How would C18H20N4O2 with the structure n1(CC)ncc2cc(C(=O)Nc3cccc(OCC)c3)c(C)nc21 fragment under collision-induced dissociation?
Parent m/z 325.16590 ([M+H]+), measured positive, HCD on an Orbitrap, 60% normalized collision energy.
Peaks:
m/z (Th) = 78.03404, 92.04970, 105.04504, 110.06033, 132.05611, 133.07655, 134.07179, 150.06680, 160.05129, 160.08758, 178.09843, 188.08281
relative abundance = 3, 5, 38, 3, 100, 4, 3, 6, 37, 76, 6, 43
